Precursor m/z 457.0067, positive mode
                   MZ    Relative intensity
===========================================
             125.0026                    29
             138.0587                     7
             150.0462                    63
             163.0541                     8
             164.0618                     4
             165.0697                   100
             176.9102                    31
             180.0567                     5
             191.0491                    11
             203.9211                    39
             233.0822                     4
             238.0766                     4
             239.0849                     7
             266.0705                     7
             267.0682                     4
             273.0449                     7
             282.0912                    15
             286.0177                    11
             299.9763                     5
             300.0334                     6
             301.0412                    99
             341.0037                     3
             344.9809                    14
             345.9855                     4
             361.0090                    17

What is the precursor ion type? [M+H]+
Best-fit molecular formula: C17H15BrClFN4O3
Note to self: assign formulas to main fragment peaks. 361.0090 C15H11BrFN4O+; 300.0334 C15H8ClFN3O+; 203.9211 C6H4BrClN+
Rings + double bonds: 11
State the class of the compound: Organoheterocyclic compounds / Benzimidazoles
What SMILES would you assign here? Cn1cnc2c(F)c(Nc3ccc(Br)cc3Cl)c(C(=O)NOCCO)cc21
Which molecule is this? Selumetinib
Which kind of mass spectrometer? Orbitrap ID-X
Which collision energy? 60% (normalized)
